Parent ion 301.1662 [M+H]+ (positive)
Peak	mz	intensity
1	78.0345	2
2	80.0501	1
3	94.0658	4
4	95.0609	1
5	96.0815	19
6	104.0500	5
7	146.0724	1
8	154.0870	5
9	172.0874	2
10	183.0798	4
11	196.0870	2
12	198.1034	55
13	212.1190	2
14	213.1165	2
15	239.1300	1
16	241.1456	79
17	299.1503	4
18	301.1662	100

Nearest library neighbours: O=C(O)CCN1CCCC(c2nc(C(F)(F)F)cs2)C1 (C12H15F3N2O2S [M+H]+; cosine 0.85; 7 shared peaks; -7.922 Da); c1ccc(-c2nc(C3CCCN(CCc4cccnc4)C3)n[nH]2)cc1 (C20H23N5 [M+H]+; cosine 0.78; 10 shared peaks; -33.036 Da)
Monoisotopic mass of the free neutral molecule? 300.1586
Formulas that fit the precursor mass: C16H20N4O2 (+1.0 ppm), C11H21ClN8 (+3.8 ppm), C9H17FN10O (+6.1 ppm); 27 CHNOPSFCl formulas within 10 ppm
Composition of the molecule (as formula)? C16H20N4O2
Identify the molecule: 3-[4-(3-phenyl-1H-1,2,4-triazol-5-yl)piperidin-1-yl]propanoic acid
Top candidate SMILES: O=C(O)CCN1CCC(c2nc(-c3ccccc3)n[nH]2)CC1
Instrument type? Bruker timsTOF Pro 2
CE: stepped 20/40/60 eV
CCS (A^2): 169.3
